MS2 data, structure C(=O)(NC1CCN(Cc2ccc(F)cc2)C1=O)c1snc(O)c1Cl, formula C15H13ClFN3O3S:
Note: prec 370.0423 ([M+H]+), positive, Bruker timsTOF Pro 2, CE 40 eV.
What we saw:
mz,intensity
83.029,3
109.045,100
161.942,7
Ion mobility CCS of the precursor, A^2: 182.9
